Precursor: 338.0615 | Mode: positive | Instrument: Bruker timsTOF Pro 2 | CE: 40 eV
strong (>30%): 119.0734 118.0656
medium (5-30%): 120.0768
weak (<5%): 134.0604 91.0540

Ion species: [M+H]+. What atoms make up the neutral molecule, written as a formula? C16H16ClNO3S. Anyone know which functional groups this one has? aniline nitrogen, sulfonamide, benzene ring, aryl chloride. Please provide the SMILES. CCOc1ccc(Cl)cc1S(=O)(=O)N1CCc2ccccc21.
